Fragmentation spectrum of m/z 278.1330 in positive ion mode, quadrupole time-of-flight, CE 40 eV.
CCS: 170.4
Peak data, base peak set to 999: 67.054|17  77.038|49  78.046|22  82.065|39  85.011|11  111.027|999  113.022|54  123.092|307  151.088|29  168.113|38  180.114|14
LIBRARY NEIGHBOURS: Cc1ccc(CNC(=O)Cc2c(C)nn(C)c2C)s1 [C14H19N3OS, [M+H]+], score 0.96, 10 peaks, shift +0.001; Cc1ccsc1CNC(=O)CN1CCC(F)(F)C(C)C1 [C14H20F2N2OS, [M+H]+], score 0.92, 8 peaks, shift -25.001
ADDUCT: [M+H]+
FORMULA: C14H19N3OS
GROUPS: amide; thiophene; pyrazole
SMILES: Cc1ccsc1CNC(=O)Cc1c(C)nn(C)c1C
